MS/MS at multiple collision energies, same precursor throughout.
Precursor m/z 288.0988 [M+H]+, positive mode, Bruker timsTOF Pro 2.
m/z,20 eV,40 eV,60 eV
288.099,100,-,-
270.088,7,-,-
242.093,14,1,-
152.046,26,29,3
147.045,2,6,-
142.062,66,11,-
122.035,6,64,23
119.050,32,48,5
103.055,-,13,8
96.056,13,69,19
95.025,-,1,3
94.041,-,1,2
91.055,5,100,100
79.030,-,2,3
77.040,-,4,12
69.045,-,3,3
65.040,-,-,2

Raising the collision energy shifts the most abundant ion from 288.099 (C14H14N3O4+) to 91.055 (C7H7+).
Determine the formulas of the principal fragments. 242.093 C13H12N3O2+, 152.046 C6H6N3O2+, 142.062 C5H8N3O2+, 122.035 C5H4N3O+, 119.050 C8H7O+, 103.055 C8H7+, 96.056 C4H6N3+, 91.055 C7H7+
Which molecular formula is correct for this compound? C14H13N3O4
Enter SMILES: O=C(O)Cn1ccc(NC(=O)C2Cc3ccccc3O2)n1
Can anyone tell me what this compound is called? 2-[3-(2,3-dihydro-1-benzofuran-2-amido)-1H-pyrazol-1-yl]acetic acid
